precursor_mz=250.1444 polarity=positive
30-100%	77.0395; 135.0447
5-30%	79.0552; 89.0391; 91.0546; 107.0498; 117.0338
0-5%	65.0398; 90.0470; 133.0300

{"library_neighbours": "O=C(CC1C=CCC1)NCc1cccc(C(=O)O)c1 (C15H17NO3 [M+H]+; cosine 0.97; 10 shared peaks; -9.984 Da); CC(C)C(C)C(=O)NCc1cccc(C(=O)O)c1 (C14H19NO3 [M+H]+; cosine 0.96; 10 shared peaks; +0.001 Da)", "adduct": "[M+H]+", "neutral_mass": "249.1365", "candidate_formulas": "C7H19N7OS (-0.2 ppm), C14H19NO3 (+2.5 ppm), C9H20ClN5O (+6.0 ppm), C8H20N5O2P (+6.7 ppm), C12H16FN5 (-7.4 ppm); 8 CHNOPSFCl formulas within 10 ppm", "formula": "C14H19NO3", "rdbe": "6", "groups": "carboxylic acid, tertiary amine, benzene ring", "smiles": "CC1CN(Cc2cccc(C(=O)O)c2)CCCO1", "instrument": "Bruker timsTOF Pro 2", "collision_energy": "60 eV", "ccs": "159.0"}
